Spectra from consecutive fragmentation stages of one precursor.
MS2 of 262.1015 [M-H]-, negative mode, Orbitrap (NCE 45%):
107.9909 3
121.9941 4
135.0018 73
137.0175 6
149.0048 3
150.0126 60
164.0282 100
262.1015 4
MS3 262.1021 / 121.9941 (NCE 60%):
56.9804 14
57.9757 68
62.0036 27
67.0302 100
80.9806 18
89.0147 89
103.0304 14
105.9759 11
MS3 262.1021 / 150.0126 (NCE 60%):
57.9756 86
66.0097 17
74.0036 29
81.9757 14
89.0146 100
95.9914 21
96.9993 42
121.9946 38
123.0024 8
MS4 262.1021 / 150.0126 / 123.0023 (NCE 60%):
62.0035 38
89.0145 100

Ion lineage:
C13H16N3OS-, minus C7H12O gives C6H4N3S-, minus CHN gives C5H3N2S-
Predicted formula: C13H17N3OS
Tentative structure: OC1(CNc2ncnc3sccc23)CCCCC1
